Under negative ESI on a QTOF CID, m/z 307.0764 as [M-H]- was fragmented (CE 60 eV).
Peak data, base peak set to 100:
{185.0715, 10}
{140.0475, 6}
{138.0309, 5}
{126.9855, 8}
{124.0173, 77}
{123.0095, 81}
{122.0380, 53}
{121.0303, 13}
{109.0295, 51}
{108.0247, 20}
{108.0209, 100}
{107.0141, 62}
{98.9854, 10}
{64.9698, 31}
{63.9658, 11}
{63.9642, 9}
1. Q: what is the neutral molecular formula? C14H16N2O4S
2. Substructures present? methoxy, sulfonamide, benzene ring, pyridine
3. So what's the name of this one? 3,4-dimethoxy-N-[(pyridin-4-yl)methyl]benzene-1-sulfonamide
4. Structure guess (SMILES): COc1ccc(S(=O)(=O)NCc2ccncc2)cc1OC
